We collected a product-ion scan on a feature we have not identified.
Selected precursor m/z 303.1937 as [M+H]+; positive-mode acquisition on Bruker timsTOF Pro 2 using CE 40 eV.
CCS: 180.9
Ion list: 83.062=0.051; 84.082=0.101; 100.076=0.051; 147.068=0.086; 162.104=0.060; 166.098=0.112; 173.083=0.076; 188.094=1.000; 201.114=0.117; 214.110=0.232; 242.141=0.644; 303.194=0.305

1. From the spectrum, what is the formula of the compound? C15H22N6O
2. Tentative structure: Cc1nccn1-c1cncc(N2CCC(NCCO)CC2)n1
